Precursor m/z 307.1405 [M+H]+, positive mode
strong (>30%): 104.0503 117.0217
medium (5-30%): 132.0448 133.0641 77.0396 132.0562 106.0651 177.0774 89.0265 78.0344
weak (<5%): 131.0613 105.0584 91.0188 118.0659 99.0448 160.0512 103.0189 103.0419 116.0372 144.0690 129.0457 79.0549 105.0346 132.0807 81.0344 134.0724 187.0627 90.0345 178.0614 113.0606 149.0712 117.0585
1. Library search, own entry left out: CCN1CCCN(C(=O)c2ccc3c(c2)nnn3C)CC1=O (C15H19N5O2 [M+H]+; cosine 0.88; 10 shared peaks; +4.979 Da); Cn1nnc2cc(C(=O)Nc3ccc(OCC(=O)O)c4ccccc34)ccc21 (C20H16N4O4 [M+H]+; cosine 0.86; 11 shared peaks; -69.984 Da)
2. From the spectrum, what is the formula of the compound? C14H18N4O4
3. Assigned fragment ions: 177.0774 C8H9N4O+, 160.0512 C8H6N3O+, 132.0562 C7H6N3+, 99.0448 C5H7O2+, 77.0396 C6H5+
4. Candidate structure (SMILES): n1nn(C)c2ccc(C(=O)NC(C)(COC)CC(=O)O)cc12
5. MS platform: Bruker timsTOF Pro 2
6. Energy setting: 60 eV
7. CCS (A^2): 172.4
